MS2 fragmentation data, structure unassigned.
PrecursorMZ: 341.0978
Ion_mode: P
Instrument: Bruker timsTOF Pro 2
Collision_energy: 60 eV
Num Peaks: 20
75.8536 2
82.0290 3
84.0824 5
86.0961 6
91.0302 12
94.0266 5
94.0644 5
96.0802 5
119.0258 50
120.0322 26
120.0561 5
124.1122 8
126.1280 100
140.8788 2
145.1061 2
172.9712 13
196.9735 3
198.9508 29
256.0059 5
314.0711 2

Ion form [M+H]+; neutral M computed as 341.0978 - 1.0073 = 340.0905.
The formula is C14H21BrN4O (+1.9 ppm, RDBE 6).
Can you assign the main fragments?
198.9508 C6H4BrN2O+, loss of C8H18N2
172.9712 C5H6BrN2+, loss of C9H16N2O
126.1280 C8H16N+, loss of C6H6BrN3O
124.1122 C8H14N+, loss of C6H8BrN3O
120.0561 C6H6N3+, loss of C8H16BrNO
120.0322 C6H4N2O+, loss of C8H18BrN2
119.0258 C6H3N2O+, loss of C8H19BrN2
91.0302 C5H3N2+, loss of C9H19BrN2O
86.0961 C5H12N+, loss of C9H10BrN3O
In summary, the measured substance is CC(CN1CCCCC1)NC(=O)Nc1ccncc1Br, of composition C14H21BrN4O.
